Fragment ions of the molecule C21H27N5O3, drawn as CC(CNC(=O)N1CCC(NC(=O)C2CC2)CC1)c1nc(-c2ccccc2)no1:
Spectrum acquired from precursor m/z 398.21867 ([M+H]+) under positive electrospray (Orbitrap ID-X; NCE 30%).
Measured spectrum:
strong (>30%): 169.13333 [C9H17N2O+] 127.08624 [C6H11N2O+]
medium (5-30%): 230.09252 [C12H12N3O2+] 195.11261 [C10H15N2O2+] 119.06007 [C7H7N2+] 84.08045 [C5H10N+] 84.04409 [C4H6NO+] 69.03323 [C4H5O+]
weak (<5%): 187.08643 [C11H11N2O+] 174.06613 152.10672 [C9H14NO+] 145.03939 [C8H5N2O+] 130.04961 101.10702 [C5H13N2+]
